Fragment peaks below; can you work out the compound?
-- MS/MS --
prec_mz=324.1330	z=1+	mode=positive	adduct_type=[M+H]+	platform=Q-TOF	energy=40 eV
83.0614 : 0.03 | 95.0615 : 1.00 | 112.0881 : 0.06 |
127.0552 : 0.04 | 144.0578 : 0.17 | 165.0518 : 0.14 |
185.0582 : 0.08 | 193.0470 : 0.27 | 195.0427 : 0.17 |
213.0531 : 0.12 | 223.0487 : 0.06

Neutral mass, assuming [M+H]+: 324.1330 - 1.0073 = 323.1257 Da.
formula_candidates=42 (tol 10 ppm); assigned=C16H16F3N3O; error=+3.6 ppm; rdbe=9
Peak-by-peak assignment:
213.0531 C11H8F3O+, loss of C5H9N3
195.0427 C11H6F3+, loss of C5H11N3O
193.0470 C11H7F2O+, loss of C5H10FN3
185.0582 C10H8F3+, loss of C6H9N3O
112.0881 C5H10N3+, loss of C11H7F3O
Structure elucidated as Cn1ccnc1CNC(=O)C1CC1c1cccc(C(F)(F)F)c1; its formula is C16H16F3N3O.
